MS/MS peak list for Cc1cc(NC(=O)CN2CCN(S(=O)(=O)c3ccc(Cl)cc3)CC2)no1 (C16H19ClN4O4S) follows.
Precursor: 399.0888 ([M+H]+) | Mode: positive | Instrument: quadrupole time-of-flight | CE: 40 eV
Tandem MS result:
**large (30-100%)** 97.076 [C5H9N2+]; 273.046 [C11H14ClN2O2S+]
**medium (5-30%)** 99.092 [C5H11N2+]
**small (0-5%)** 83.061 [C4H7N2+]; 111.056 [C5H7N2O+]; 261.046 [C10H14ClN2O2S+]
Collision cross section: 196.6
